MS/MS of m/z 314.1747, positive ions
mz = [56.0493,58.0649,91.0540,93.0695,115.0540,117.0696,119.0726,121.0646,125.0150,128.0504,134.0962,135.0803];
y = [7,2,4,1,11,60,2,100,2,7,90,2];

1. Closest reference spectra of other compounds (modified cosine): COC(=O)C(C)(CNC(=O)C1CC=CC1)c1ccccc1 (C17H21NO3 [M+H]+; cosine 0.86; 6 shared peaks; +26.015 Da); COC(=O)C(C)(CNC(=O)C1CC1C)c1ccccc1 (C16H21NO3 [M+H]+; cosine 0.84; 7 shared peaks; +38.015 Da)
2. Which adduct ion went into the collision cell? [M+H]+
3. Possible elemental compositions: C11H27N3O5S (+0.9 ppm), C19H23NO3 (-1.2 ppm), C13H24N5O2P (+2.1 ppm), C16H24FNO4 (-4.8 ppm); 15 CHNOPSFCl formulas within 5 ppm
4. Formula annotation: C19H23NO3
5. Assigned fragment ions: 134.0962 C9H12N+, 121.0646 C8H9O+, 117.0696 C9H9+
6. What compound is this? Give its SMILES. COc1ccc(CCC(=O)NCC(C)(O)c2ccccc2)cc1
7. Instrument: Orbitrap ID-X
8. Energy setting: NCE 60
